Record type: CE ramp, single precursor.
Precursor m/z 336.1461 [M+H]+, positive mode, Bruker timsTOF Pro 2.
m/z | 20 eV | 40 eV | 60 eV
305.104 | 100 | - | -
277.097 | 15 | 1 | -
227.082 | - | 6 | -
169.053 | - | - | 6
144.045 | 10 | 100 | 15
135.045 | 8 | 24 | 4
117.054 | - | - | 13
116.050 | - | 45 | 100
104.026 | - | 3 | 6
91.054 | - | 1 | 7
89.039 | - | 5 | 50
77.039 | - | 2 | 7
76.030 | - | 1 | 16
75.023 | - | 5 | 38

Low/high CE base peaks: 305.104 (C17H13N4O2+) / 116.050 (C8H6N+).
Write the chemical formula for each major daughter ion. 305.104 C17H13N4O2+, 144.045 C9H6NO+, 116.050 C8H6N+, 89.039 C7H5+, 75.023 C6H3+
Which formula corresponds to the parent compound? C18H17N5O2
SMILES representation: CNC(=O)c1ccc(NC(=O)c2cccc(-n3ccnn3)c2)c(C)c1
